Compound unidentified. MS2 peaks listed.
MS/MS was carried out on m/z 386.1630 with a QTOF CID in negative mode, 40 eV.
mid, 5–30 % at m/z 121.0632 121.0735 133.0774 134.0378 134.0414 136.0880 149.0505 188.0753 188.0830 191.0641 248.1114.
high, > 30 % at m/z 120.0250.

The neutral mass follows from [M+HCOO]- as 386.1630 - 44.9982 = 341.1648 Da.
Formula: C18H20FN5O, -1.1 ppm, RDBE 11 (one of 37 candidates at 10 ppm).
Diagnostic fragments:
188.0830 C10H10N3O-, loss of C9H11FN2O2
188.0753 C11H9FN2-, loss of C8H12N3O3
149.0505 C8H6FN2-, loss of C11H15N3O3
136.0880 C7H10N3-, loss of C12H11FN2O3
134.0414 C8H5FN-, loss of C11H16N4O3
133.0774 C8H9N2-, loss of C11H12FN3O3
120.0250 C7H3FN-, loss of C12H18N4O3
Here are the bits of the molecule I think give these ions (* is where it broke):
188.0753 *CCC(*)NCc1ccc(C#N)c(F)c1
149.0505 *NCc1ccc(C#N)c(F)c1
134.0414 *Cc1ccc(C#N)c(F)c1
133.0774 *NCc1ccc(C#N)c(*)c1
Conclusion: 2-fluoro-4-({[(2R,3R)-1-methyl-2-(1-methyl-1H-pyrazol-5-yl)-6-oxopiperidin-3-yl]amino}methyl)benzonitrile, C18H20FN5O, CN1C(=O)CCC(NCc2ccc(C#N)c(F)c2)C1c1ccnn1C.
